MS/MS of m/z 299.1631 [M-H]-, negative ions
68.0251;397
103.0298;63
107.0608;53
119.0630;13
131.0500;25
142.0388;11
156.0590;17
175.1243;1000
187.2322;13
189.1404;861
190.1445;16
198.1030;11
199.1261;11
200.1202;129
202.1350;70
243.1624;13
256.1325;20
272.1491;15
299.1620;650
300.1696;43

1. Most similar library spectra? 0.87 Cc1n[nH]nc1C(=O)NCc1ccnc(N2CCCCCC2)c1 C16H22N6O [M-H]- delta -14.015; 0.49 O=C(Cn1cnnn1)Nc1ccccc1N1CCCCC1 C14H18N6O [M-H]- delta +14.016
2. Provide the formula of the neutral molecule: C15H20N6O
3. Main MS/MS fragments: 202.1350 C12H16N3-, 200.1202 C12H14N3-, 189.1404 C12H17N2-, 175.1243 C11H15N2-, 68.0251 C2H2N3-
4. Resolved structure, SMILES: O=C(NCc1ccnc(N2CCCCCC2)c1)c1c[nH]nn1
5. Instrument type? Bruker timsTOF Pro 2
6. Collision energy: 40 eV
7. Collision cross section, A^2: 174.6
